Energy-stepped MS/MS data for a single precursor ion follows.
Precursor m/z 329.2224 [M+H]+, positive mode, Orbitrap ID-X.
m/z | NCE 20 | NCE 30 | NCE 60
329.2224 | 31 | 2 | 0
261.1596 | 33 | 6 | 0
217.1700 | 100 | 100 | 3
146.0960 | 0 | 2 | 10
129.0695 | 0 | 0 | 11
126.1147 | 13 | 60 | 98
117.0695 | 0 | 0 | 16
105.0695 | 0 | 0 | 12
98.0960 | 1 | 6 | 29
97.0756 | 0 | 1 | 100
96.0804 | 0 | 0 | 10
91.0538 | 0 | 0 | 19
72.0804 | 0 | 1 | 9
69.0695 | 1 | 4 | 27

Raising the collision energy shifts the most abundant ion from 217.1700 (C14H21N2+) to 97.0756 (C5H9N2+).
Q: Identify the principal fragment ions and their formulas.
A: 261.1596 C15H21N2O2+, 217.1700 C14H21N2+, 129.0695 C10H9+, 126.1147 C7H14N2+, 117.0695 C9H9+, 105.0695 C8H9+, 98.0960 C6H12N+, 97.0756 C5H9N2+
Q: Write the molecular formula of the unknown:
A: C20H28N2O2
Q: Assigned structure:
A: c1cccc(CC2CN(C3CC3)CCN2C(=O)OC2CCCC2)c1
